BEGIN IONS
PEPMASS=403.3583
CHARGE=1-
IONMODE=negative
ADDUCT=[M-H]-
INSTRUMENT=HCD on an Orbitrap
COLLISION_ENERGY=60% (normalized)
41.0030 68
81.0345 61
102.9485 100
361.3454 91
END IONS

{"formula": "C27H48O2", "fragments": "81.0345 C5H5O-", "np_class": "Polyketides > Aromatic polyketides > Catechols with side chains", "groups": "phenol; benzene ring; long alkyl chain", "name": "5-henicosylbenzene-1,3-diol", "smiles": "CCCCCCCCCCCCCCCCCCCCCc1cc(O)cc(O)c1"}
